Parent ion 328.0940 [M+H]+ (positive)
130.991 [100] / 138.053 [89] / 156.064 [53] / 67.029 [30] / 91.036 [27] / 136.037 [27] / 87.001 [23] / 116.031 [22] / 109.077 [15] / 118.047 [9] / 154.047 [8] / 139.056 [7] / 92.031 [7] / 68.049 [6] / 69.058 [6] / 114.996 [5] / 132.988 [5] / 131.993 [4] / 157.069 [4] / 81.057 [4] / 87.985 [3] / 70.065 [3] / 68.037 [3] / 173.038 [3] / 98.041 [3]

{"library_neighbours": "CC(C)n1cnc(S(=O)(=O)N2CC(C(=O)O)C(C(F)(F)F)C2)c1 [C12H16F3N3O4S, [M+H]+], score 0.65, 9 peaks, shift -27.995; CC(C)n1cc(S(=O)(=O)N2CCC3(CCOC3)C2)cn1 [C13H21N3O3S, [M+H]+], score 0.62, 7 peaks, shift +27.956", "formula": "C11H16F3N3O3S", "precursor_ion": "C11H17F3N3O3S+", "fragments": "156.064 C5H9F3NO+, 138.053 C5H7F3N+, 130.991 C3H3N2O2S+, 91.036 C4H5F2+, 67.029 C3H3N2+", "smiles": "CC(C)n1cnc(S(=O)(=O)N2CCC(O)(C(F)(F)F)C2)c1", "instrument": "Bruker timsTOF Pro 2", "collision_energy": "60 eV", "ccs": "167.3"}
